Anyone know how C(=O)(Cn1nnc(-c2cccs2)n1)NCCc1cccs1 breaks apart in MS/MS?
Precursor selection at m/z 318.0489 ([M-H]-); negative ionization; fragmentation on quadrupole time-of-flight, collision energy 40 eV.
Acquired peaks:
[82.9963,65] "C4H3S-"
[94.9959,25] "C5H3S-"
[94.9986,4]
[107.9909,100]
[123.0019,37]
[151.0089,31] "C5H3N4S-"
